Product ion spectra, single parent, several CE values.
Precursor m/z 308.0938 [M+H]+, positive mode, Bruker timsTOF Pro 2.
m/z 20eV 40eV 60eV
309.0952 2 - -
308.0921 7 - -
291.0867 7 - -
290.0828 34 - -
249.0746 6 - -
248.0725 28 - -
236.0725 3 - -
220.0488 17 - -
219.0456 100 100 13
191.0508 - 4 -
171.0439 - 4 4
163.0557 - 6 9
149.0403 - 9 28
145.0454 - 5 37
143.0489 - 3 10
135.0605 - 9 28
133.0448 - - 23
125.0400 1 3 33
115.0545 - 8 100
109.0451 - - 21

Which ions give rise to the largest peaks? 290.0828 C15H13FNO4+; 248.0725 C13H11FNO3+; 219.0456 C12H8FO3+; 145.0454 C10H6F+; 125.0400 C7H6FO+; 109.0451 C7H6F+. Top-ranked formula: C15H14FNO5. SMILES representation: O=C(O)CCNC(=O)c1ccc(COc2ccc(F)cc2)o1.
